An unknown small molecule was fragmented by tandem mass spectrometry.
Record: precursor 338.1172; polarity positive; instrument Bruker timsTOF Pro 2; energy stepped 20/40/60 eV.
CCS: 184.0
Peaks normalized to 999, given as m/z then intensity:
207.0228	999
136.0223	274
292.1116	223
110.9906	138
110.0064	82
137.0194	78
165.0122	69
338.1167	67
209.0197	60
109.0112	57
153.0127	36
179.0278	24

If [M+H]+ is correct, the neutral compound is 338.1172 - 1.0073 = 337.1099 Da.
Elemental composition C15H19N3O4S (+0.9 ppm, RDBE 8), picked from 67 formulas within 10 ppm.
Interpretation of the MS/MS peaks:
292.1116 C14H18N3O2S+, loss of formic acid (or H2O + CO) (CH2O2)
207.0228 C9H7N2O2S+, loss of C6H13NO2
165.0122 C7H5N2OS+, loss of C8H15NO3
153.0127 C6H5N2OS+, loss of C9H15NO3
Which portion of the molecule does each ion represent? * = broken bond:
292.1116 *C(NC(=O)CCc1nnc(-c2ccsc2)o1)C(C)(C)C
207.0228 *C(=O)CCc1nnc(-c2ccsc2)o1
165.0122 *Cc1nnc(-c2ccsc2)o1
153.0127 *c1nnc(-c2ccsc2)o1
Our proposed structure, CC(C)(C)C(NC(=O)CCc1nnc(-c2ccsc2)o1)C(=O)O, matches the formula C15H19N3O4S.
